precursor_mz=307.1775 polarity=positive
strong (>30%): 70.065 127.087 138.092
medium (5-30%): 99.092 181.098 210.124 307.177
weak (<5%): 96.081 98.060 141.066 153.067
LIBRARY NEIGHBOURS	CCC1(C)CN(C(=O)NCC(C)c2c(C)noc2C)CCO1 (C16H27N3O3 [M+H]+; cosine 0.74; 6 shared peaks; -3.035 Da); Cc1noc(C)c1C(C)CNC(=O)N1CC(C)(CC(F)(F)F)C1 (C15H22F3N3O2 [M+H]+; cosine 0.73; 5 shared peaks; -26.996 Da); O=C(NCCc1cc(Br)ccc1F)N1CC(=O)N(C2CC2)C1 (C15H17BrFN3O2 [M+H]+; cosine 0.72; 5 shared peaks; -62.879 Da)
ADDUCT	[M+H]+
FORMULA	C15H22N4O3
FRAGMENTS	138.092 C8H12NO+; 127.087 C6H11N2O+; 70.065 C4H8N+
GROUPS	lactam, urea
SMILES	CCC(NC(=O)N1CC(=O)N(C2CC2)C1)c1c(C)noc1C
NAME	3-cyclopropyl-N-[1-(3,5-dimethyl-1,2-oxazol-4-yl)propyl]-4-oxoimidazolidine-1-carboxamide
INSTRUMENT	Bruker timsTOF Pro 2
COLLISION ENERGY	20 eV
CCS	180.0
